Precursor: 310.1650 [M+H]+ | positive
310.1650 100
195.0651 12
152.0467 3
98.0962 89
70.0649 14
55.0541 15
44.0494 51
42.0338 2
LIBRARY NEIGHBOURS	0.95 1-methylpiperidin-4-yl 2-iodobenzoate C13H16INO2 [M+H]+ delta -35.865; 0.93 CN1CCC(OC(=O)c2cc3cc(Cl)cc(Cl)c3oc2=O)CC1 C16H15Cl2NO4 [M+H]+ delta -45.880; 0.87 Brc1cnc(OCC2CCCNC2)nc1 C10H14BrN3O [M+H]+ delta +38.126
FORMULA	C16H23NO5
SMILES	COc1cc(C(=O)OC2CCN(C)CC2)cc(OC)c1OC
INSTRUMENT	Orbitrap ID-X, MSn scans merged into one pseudo-MS2
COLLISION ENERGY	NCE 20/40/45/60 merged
